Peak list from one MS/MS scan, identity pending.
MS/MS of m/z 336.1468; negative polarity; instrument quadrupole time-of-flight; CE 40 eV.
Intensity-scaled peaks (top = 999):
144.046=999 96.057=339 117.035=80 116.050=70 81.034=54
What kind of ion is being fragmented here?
[M-H]-
Neutral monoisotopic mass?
337.1539
Which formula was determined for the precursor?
C18H18N5O2-
m/z 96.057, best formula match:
C4H6N3-
Chemical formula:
C18H19N5O2
Unsaturation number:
12
Which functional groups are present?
amide; benzene ring
SMILES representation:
c12nc(CC)nn1CCCC2NC(=O)c1cnc(-c2ccccc2)o1
